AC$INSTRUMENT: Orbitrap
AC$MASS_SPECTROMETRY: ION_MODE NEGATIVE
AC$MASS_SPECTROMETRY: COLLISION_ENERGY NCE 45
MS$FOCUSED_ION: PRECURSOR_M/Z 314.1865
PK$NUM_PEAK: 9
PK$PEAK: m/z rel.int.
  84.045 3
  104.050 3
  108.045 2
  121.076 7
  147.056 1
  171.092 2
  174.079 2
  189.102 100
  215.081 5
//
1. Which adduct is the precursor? [M-H]-
2. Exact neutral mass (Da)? 315.1947
3. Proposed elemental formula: C18H25N3O2
4. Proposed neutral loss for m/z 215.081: C6H13N
5. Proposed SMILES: Cc1ccc(NC(=O)NC2CCCCC2)cc1NC(=O)C1CC1
